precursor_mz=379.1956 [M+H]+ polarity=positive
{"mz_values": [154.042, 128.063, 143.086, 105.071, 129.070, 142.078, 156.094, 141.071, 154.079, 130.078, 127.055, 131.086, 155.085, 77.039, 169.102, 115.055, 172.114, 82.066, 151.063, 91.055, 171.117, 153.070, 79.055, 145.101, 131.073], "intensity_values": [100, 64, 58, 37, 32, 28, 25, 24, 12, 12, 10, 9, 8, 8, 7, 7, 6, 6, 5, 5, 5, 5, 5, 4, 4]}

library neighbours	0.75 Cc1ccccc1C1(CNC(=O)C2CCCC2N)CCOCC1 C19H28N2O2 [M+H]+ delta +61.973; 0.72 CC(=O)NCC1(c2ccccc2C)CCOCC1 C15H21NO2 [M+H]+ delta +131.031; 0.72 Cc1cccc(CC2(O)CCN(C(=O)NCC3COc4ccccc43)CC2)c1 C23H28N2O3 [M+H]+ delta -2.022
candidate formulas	C19H33ClFO2P (-2.0 ppm), C10H26F3N8O2P (+3.9 ppm), C19H24F2N4O2 (+4.2 ppm), C16H28F2N4O2S (-4.7 ppm), C16H31N2O6P (-9.7 ppm); 67 CHNOPSFCl formulas within 10 ppm
formula	C19H24F2N4O2
fragments	154.042 C6H5FN3O+, 130.078 C5H9FN3+, 129.070 C10H9+
groups	alcohol, urea, benzene ring, piperidine, pyrazole
smiles	Cc1cccc(CC2(O)CCN(C(=O)Nc3cnn(C)c3C(F)F)CC2)c1
instrument	Bruker timsTOF Pro 2
collision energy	60 eV
